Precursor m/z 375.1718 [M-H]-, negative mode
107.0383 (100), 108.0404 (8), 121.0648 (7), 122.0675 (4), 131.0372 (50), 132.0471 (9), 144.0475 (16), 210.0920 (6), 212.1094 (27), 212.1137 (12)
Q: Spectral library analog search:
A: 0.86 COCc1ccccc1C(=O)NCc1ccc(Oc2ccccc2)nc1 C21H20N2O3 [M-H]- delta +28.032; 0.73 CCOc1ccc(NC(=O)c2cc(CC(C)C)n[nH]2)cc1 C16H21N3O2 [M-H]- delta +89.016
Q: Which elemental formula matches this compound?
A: C23H24N2O3
Q: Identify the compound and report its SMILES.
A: c1cccc(C(=O)NCc2ccc(Oc3cc(C)ccc3C)nc2)c1COC
Q: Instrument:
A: Bruker timsTOF Pro 2
Q: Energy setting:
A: 40 eV
Q: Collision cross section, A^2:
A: 205.3
